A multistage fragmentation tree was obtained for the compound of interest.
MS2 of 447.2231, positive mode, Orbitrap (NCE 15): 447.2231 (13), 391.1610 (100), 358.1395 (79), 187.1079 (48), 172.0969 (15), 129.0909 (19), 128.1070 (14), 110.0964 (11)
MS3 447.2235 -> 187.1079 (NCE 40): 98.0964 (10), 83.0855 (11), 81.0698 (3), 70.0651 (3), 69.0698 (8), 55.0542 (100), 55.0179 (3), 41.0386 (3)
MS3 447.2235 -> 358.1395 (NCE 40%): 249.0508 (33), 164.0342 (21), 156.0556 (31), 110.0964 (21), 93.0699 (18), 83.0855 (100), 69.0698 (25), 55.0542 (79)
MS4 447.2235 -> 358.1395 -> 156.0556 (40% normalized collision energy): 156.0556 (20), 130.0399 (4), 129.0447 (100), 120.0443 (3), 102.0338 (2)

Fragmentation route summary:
C22H31N4O6+ -(C14H16N2O3)-> C8H15N2O3+
C22H31N4O6+ -(C4H11NO)-> C18H20N3O5+ -(C9H14O5)-> C9H6N3+
Adduct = [M+H]+
Formula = C22H30N4O6
Smiles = CC(C)(C)OC(=O)Nc1ccc(-c2cc(C(=O)NCCCCCCC(=O)NO)no2)cc1
